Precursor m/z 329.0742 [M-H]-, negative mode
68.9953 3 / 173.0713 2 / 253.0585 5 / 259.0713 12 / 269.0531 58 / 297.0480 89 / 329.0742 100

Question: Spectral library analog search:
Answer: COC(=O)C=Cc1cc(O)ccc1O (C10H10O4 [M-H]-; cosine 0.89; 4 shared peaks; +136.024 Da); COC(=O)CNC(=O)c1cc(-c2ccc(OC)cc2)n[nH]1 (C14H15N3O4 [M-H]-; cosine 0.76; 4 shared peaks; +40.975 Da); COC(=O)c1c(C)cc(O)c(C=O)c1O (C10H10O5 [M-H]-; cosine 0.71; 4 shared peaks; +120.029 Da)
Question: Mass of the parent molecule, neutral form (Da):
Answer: 330.0827
Question: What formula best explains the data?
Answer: C14H13F3N2O4
Question: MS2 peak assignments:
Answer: 297.0480 C13H8F3N2O3-, 269.0531 C12H8F3N2O2-, 259.0713 C13H11N2O4-, 253.0585 C12H8F3N2O-
Question: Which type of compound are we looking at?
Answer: Pyrazoles
Question: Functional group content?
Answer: ester; alcohol; methoxy; benzene ring; pyrazole; trifluoromethyl
Question: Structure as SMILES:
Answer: COC(=O)C(O)(c1c(C)[nH]n(-c2ccccc2)c1=O)C(F)(F)F
Question: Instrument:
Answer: Orbitrap ID-X
Question: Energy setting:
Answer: NCE 20
